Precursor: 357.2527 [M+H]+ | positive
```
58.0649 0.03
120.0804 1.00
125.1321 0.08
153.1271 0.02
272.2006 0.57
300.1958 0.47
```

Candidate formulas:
C12H30F2N8O2 (-1.6 ppm), C22H32N2O2 (-2.7 ppm), C18H28N8 (+4.9 ppm); 11 CHNOPSFCl formulas within 5 ppm
Molecular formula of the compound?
C22H32N2O2
Assign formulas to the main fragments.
300.1958 C19H26NO2+, 272.2006 C18H26NO+, 120.0804 C8H10N+
In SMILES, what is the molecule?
CC(C)C1CCC(C(=O)NC(Cc2ccccc2)C(=O)NC2CC2)CC1
Instrument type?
Orbitrap ID-X
Which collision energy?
20% (normalized)
